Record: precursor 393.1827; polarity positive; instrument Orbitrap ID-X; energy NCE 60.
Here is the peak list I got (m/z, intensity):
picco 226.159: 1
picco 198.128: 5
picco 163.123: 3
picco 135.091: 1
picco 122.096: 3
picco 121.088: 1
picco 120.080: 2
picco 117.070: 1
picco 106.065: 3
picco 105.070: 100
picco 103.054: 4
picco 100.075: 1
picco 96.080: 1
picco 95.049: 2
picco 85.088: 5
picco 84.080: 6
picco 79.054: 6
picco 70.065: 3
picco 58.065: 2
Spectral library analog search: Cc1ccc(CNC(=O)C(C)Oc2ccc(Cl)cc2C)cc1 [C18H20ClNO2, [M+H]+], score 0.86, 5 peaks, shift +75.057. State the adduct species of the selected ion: [M+H]+. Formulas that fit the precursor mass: C15H28F4N2O3S (-0.6 ppm), C18H30FO6P (-2.5 ppm), C12H29FN4O7S (+3.4 ppm), C20H28N2O4S (-4.0 ppm); 52 CHNOPSFCl formulas within 5 ppm. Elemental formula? C20H28N2O4S. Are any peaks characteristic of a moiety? 84.080 = tetrahydropyridinium (piperidine type), 70.065 = pyrrolinium (proline/pyrrolidine immonium). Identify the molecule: 4',6'-dimethyl-8-(2-phenylethanesulfonyl)-8-azaspiro[bicyclo[3.2.1]octane-3,2'-morpholin]-5'-one. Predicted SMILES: O=S(=O)(CCc1ccccc1)N1C2CCC1CC1(C2)CN(C)C(=O)C(C)O1.
